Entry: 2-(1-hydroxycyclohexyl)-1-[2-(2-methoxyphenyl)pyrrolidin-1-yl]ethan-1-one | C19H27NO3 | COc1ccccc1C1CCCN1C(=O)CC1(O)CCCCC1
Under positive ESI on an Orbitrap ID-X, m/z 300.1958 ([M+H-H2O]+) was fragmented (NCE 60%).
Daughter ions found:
peakList = {70.0648: (89.9, "C4H8N+"), 91.0539: (100.0, "C7H7+"), 95.0853: (50.9, "C7H11+"), 105.0696: (23.6, "C8H9+"), 107.0489: (25.5, "C7H7O+"), 121.0647: (49.2, "C8H9O+"), 146.0726: (50.5, "C10H10O+"), 161.0961: (69.0, "C11H13O+")}
